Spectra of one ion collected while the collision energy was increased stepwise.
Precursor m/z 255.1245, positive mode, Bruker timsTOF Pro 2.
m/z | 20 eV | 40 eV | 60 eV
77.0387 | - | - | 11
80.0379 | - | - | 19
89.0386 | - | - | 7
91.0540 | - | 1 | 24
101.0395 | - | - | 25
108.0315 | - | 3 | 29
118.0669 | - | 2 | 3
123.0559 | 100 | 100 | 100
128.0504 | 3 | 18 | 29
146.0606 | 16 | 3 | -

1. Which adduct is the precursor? [M+H]+
2. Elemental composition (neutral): C14H14N4O
3. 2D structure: CCc1cc(C(=O)Nc2ccc(CC#N)cc2)[nH]n1
4. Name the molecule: N-[4-(cyanomethyl)phenyl]-3-ethyl-1H-pyrazole-5-carboxamide
